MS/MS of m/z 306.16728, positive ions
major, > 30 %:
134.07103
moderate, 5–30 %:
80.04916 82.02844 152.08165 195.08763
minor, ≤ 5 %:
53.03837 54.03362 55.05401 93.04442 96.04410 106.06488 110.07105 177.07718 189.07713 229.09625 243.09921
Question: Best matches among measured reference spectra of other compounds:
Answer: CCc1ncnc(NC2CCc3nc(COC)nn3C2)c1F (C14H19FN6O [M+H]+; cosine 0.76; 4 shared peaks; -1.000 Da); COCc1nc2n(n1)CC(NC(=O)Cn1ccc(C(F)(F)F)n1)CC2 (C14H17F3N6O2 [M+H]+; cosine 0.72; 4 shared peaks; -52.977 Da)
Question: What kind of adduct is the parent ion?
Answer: [M+H]+
Question: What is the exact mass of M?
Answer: 305.1600
Question: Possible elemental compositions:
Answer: C13H19N7O2 (-0.1 ppm), C10H20FN7O3 (-3.8 ppm), C8H19F4N7O (+4.2 ppm); 11 CHNOPSFCl formulas within 5 ppm
Question: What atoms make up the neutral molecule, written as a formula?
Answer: C13H19N7O2
Question: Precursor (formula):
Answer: C13H20N7O2+
Question: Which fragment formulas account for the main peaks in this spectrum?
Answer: 195.08763 C8H11N4O2+; 189.07713 C9H9N4O+; 152.08165 C7H10N3O+; 134.07103 C7H8N3+; 82.02844 C4H4NO+; 80.04916 C5H6N+; 55.05401 C4H7+; 53.03837 C4H5+
Question: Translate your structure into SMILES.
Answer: C1C(NC(=O)Nc2cnn(C)c2)CCc2nc(COC)nn21
Question: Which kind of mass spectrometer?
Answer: Orbitrap ID-X
Question: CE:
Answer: 60% (normalized)
